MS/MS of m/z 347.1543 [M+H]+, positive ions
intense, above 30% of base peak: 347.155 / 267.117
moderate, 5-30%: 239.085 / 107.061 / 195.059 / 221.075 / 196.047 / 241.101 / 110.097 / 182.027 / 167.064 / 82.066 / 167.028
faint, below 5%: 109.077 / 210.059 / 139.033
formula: C17H22N4O2S
fragments: 267.117 C13H19N2O2S+, 241.101 C11H17N2O2S+, 239.085 C11H15N2O2S+, 221.075 C11H13N2OS+, 195.059 C9H11N2OS+, 182.027 C8H8NO2S+, 110.097 C7H12N+, 107.061 C6H7N2+
smiles: CCOC(=O)c1csc(C2CCN(C(C)c3cnccn3)CC2)n1
name: ethyl 2-{1-[1-(pyrazin-2-yl)ethyl]piperidin-4-yl}-1,3-thiazole-4-carboxylate
instrument: Bruker timsTOF Pro 2
collision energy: 20/40/60 eV combined
ccs: 179.7
